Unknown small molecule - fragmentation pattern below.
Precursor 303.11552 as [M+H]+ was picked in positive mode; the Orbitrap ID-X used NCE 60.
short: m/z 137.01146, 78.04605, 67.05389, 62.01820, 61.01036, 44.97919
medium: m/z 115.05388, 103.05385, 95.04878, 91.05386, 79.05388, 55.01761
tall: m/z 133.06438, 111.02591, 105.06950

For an [M+H]+ ion, the uncharged species has mass 303.11552 - 1.0073 = 302.1082 Da.
There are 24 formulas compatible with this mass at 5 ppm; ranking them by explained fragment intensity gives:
C16H18N2O2S -2.2 ppm, 99%
C9H15FN8OS +2.9 ppm, 99%
C7H20FN6O2PS -2.5 ppm, 96%
C11H19ClN6S +0.7 ppm, 74%
C9H18N8S2 -4.4 ppm, 74%
Result: C16H18N2O2S (-2.2 ppm, RDBE 9). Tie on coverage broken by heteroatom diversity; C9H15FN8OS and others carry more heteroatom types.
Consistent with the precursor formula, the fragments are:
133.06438 C9H9O+, loss of C7H10N2OS
115.05388 C9H7+, loss of C7H12N2O2S
111.02591 C6H7S+, loss of C10H12N2O2
105.06950 C8H9+, loss of C8H10N2O2S
91.05386 C7H7+, loss of C9H12N2O2S; benzyl/tropylium
79.05388 C6H7+, loss of C10H12N2O2S
55.01761 C3H3O+, loss of C13H16N2OS
Interpreted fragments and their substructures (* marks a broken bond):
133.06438 *C1c2ccccc2CC1O
115.05388 *C1Cc2ccccc2C1*
111.02591 *Cc1ccc(C)s1
91.05386 *Cc1ccccc1*
All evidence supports C16H18N2O2S with the connectivity Cc1ccc(CNC(=O)NC2c3ccccc3CC2O)s1.
